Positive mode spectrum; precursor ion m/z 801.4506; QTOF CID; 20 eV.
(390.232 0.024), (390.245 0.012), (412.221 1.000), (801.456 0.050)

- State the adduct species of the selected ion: [2M+Na]+
- MolecularFormula: C21H31N3O4
- Which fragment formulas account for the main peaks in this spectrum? 412.221 C21H31N3NaO4+
